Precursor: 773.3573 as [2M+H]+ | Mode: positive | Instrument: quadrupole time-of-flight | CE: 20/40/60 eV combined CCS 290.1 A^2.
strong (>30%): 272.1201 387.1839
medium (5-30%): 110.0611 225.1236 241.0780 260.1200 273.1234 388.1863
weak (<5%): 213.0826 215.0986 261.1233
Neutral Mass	386.1754
Formula	C20H23FN4O3
Precursor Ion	C40H47F2N8O6+
Groups	amide, lactam, benzene ring, pyrazole, aryl fluoride
Smiles	CN1C(=O)CC(CNC(=O)C2CCCO2)C1c1cnn(-c2ccc(F)cc2)c1
